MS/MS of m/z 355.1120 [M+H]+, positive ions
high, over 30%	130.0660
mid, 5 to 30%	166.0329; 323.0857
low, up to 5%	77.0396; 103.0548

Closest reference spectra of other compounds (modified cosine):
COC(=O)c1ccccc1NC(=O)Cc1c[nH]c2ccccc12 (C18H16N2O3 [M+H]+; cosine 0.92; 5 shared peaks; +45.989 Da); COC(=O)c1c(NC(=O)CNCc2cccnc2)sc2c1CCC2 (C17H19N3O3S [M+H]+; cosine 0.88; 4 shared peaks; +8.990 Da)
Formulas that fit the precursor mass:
C19H18N2O3S (+2.6 ppm), C13H19N6O2PS (+5.5 ppm), C20H19O4P (+7.4 ppm), C15H20ClN4O2P (+9.8 ppm); 108 CHNOPSFCl formulas within 10 ppm
Q: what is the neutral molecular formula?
C19H18N2O3S
Precursor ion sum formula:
C19H19N2O3S+
Peak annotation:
323.0857 C18H15N2O2S+, 166.0329 C8H8NOS+, 130.0660 C9H8N+
Give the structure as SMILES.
COC(=O)c1c(NC(=O)Cc2c[nH]c3ccccc23)sc2c1CCC2
Exam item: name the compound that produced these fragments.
methyl 2-[2-(1H-indol-3-yl)acetamido]-4H,5H,6H-cyclopenta[b]thiophene-3-carboxylate
Instrument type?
Bruker timsTOF Pro 2
Energy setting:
20/40/60 eV combined
Collision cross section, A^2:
276.5
